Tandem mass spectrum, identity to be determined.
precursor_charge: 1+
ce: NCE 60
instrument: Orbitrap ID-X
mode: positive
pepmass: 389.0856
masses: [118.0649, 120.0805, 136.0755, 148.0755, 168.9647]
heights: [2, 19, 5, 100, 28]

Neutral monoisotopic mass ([M+H]+): 389.0856 - 1.0073 = 388.0783 Da
Allowing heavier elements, C19H21BrN2O2 fits at -0.8 ppm (RDBE 10).
Interpreting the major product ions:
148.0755 C9H10NO+, loss of C10H12BrNO
136.0755 C8H10NO+, loss of C11H12BrNO
120.0805 C8H10N+, loss of C11H12BrNO2
Fragment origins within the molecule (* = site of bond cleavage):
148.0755 *Cc1cc2c([nH]c1=O)CCC2
136.0755 *c1cc2c([nH]c1=O)CCC2
Solution: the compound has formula C19H21BrN2O2 and SMILES CC(C)(C(=O)NCc1cc2c([nH]c1=O)CCC2)c1ccccc1Br.
